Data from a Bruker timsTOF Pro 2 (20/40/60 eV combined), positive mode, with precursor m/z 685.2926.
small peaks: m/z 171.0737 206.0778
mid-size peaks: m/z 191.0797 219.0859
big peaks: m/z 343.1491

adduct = [2M+H]+
formula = C14H17F3N6O
groups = tertiary amine, trifluoromethyl
smiles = FC(F)(F)Cc1nnc2n1CCN(Cc1noc(C3CCC3)n1)C2
